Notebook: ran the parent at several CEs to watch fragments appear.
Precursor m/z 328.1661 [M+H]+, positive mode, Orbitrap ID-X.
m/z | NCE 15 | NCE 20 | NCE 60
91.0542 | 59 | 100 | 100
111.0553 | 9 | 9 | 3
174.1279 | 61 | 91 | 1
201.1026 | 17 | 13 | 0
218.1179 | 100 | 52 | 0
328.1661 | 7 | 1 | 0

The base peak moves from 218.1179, C13H16NO2+, at the lowest energy to 91.0542, C7H7+, at the highest.
{"formula": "C18H21N3O3", "smiles": "C1C(Oc2ccnc(C)n2)CCCN1C(=O)OCc1ccccc1"}
